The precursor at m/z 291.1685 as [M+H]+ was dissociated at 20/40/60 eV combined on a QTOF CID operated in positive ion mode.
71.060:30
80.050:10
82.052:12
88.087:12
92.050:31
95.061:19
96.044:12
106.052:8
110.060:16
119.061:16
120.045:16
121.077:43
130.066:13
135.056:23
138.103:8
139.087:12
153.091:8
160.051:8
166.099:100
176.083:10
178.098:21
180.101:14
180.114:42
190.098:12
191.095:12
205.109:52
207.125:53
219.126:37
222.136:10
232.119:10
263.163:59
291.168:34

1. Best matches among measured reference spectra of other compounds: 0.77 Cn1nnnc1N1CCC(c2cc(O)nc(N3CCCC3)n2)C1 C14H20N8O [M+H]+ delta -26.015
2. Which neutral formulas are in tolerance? C16H25ClF2 (-0.2 ppm), C10H23N6O2P (-2.7 ppm), C12H18N8O (+3.0 ppm), C14H24F2N2S (-5.5 ppm), C7H18F4N8 (+7.5 ppm); 15 CHNOPSFCl formulas within 10 ppm
3. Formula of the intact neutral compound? C12H18N8O
4. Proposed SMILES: n1c(C2CCN(c3nnnn3C)C2)cc(O)nc1N(C)C
